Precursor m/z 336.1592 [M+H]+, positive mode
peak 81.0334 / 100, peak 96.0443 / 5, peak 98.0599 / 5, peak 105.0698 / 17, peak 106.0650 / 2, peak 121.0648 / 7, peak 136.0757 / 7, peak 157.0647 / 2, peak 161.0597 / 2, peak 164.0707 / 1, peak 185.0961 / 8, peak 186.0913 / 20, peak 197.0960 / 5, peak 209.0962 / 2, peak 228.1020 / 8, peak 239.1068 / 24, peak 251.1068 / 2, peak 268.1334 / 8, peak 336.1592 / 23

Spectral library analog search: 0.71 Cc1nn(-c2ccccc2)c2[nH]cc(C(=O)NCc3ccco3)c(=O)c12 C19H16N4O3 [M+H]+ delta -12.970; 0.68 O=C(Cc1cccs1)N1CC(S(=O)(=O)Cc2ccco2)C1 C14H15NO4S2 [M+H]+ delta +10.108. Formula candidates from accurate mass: C21H21NO3 (-0.7 ppm), C9H21F4N7S (+1.2 ppm), C10H24ClF2N5O3 (-4.9 ppm); 23 CHNOPSFCl formulas within 5 ppm. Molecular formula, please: C21H21NO3. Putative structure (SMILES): Cc1ccc(O)c(C(CC(=O)NCc2ccco2)c2ccccc2)c1. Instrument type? Orbitrap ID-X. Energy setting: NCE 15.
